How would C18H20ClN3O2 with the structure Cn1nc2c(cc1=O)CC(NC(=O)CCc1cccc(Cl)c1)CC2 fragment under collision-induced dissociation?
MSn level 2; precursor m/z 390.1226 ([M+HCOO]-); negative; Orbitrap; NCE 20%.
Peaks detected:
- large: 44.9977,182.0368,344.1160 [C18H19ClN3O2-]
- small: 161.0712
